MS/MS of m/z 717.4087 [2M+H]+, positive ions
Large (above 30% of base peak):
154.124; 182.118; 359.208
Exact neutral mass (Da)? 358.2005
Suggest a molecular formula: C19H26N4O3
MS2 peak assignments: 359.208 C19H27N4O3+; 182.118 C10H16NO2+; 154.124 C9H16NO+
Identify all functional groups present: amide; urea; benzene ring; pyrrolidine
Suggested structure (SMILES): CC(C)(C)C(=O)N1CCCC1C(=O)Nc1cccc(N2CCNC2=O)c1
Instrument: Bruker timsTOF Pro 2
Collision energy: 20/40/60 eV combined
CCS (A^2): 254.5
